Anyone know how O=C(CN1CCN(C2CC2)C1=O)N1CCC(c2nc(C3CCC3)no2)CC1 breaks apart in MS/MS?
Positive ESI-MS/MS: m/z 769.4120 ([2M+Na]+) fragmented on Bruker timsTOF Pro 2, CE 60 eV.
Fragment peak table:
- tall [30-100%]: 396.201 [C19H27N5NaO3+]
- medium [5-30%]: 342.153 [C15H21N5NaO3+]
- short [0-5%]: 139.088 [C7H11N2O+]
